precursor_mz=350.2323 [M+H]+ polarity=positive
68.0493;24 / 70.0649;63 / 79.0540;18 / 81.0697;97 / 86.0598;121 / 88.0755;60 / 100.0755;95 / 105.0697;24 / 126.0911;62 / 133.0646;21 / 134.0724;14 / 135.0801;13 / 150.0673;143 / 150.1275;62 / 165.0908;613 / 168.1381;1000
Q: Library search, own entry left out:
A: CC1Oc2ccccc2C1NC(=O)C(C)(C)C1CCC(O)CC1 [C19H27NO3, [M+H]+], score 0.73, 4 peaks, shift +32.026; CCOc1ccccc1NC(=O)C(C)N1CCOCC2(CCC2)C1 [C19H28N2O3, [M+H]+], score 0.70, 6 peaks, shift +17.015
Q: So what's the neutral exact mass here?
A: 349.2253
Q: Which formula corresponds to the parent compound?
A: C20H31NO4
Q: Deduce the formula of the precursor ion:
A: C20H32NO4+
Q: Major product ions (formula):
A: 168.1381 C10H18NO+; 165.0908 C10H13O2+; 150.0673 C9H10O2+; 86.0598 C4H8NO+; 81.0697 C6H9+
Q: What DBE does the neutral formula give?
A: 6
Q: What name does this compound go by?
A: Vernakalant
Q: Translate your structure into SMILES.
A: COc1ccc(CCOC2CCCCC2N2CCC(O)C2)cc1OC
Q: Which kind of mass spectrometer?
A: Orbitrap ID-X
Q: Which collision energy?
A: NCE 45%
